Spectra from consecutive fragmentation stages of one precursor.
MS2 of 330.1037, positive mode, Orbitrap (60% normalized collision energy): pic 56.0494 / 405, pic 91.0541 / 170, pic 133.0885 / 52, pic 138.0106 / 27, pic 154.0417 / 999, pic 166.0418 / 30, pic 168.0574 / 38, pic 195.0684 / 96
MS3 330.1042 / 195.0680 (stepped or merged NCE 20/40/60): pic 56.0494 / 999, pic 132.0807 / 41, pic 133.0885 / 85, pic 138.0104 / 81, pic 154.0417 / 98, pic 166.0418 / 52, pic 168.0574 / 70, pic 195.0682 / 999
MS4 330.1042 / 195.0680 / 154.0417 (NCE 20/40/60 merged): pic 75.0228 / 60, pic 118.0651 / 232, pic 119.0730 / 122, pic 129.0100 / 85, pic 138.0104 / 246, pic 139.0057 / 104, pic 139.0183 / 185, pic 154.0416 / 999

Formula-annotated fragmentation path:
C14H21ClN3O2S+, minus C4H9NO2S gives C10H12ClN2+, minus C2H3N gives C8H9ClN+
Q: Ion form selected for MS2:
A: [M+H]+
Q: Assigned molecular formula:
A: C14H20ClN3O2S
Q: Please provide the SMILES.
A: O=S(=O)(N1CCCC1)N1CCN(c2ccc(Cl)cc2)CC1
